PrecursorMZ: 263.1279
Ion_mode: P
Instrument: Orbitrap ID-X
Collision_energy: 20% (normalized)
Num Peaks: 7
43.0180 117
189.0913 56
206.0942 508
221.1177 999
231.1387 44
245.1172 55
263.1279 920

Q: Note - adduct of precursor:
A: [M+H]+
Q: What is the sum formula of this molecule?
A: C15H18O4
Q: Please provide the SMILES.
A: C=C1C(=O)OC2CC(C)C3=CC(=O)C(O)C3(C)CC12
Q: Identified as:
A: 1-Dehydroperuvinine
Q: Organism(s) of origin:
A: Parthenium tomentosum
